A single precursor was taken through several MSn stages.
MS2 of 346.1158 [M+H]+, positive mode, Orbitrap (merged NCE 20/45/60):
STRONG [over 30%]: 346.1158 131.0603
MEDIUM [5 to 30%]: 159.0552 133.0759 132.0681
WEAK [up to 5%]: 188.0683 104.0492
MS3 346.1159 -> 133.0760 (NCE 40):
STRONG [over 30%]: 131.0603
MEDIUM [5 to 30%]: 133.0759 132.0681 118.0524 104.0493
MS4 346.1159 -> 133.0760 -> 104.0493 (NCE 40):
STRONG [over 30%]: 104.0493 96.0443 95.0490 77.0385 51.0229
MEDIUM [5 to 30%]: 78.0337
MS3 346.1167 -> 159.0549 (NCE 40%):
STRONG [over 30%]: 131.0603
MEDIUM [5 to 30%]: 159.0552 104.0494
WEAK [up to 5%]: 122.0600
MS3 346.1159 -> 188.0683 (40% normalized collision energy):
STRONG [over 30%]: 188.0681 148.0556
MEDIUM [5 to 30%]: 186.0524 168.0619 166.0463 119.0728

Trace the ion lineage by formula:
C18H15F3N3O+ -(C10H6F3NO)-> C8H9N2+ -(CH3N)-> C7H6N+
C18H15F3N3O+ -(C9H8F3N)-> C9H7N2O+
C18H15F3N3O+ -(C9H6N2O)-> C9H9F3N+
Neutral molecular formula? C18H14F3N3O. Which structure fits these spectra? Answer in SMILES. O=C(Cc1c[nH]c2ncccc12)N1CCc2c1cccc2C(F)(F)F.
